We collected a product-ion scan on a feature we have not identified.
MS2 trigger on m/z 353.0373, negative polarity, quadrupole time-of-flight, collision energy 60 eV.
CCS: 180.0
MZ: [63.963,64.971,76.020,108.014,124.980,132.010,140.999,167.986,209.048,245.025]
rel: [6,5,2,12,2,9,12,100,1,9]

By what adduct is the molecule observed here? [M-H]-
Enter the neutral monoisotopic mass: 354.0441
Precursor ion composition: C15H14ClN2O4S-
Give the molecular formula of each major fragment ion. 167.986 C7H3ClNO2-; 132.010 C7H2NO2-; 108.014 C2H6NO2S-; 64.971 HO2S-; 63.963 O2S-
Formula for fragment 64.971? HO2S-
Mass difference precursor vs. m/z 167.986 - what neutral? C8H11NO2S
Empirical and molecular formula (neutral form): C15H15ClN2O4S
Hydrogen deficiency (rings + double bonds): 9
Anyone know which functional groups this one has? amide; phenol; sulfonamide; benzene ring; aryl chloride
Can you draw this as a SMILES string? CCNS(=O)(=O)c1cccc(C(=O)Nc2cccc(Cl)c2O)c1
